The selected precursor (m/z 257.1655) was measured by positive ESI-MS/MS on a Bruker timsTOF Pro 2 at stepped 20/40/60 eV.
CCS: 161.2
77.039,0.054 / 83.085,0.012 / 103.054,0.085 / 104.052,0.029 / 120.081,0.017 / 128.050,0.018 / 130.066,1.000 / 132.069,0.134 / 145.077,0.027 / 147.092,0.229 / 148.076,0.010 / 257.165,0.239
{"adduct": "[M+H]+", "candidate_formulas": "C13H21FN2O2 (-1.9 ppm), C16H20N2O (+2.6 ppm), C6H21FN8S (-4.6 ppm), C15H25ClO (-4.6 ppm); 10 CHNOPSFCl formulas within 10 ppm", "formula": "C16H20N2O", "precursor_ion": "C16H21N2O+", "diagnostic_ions": "77.039 = phenyl", "groups": "amide; benzene ring; indole", "smiles": "Cc1[nH]c2ccccc2c1NC(=O)CCC1(C)CC1", "name": "N-(2-methyl-1H-indol-3-yl)-3-(1-methylcyclopropyl)propanamide"}
